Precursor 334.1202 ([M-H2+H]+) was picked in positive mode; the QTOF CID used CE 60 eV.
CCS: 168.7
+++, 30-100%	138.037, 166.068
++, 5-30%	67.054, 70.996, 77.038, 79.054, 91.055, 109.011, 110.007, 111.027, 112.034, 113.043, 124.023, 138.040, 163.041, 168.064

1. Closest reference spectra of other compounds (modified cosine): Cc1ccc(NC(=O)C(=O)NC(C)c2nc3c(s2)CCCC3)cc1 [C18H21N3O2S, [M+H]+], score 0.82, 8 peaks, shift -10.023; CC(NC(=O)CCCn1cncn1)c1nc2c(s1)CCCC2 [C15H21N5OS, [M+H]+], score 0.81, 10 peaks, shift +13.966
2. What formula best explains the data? C14H20F3N3OS
3. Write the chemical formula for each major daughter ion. 166.068 C9H12NS+; 138.037 C7H8NS+; 109.011 C6H5S+
4. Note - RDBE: 5
5. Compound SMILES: CC(NC(=O)CCNCC(F)(F)F)c1nc2c(s1)CCCC2
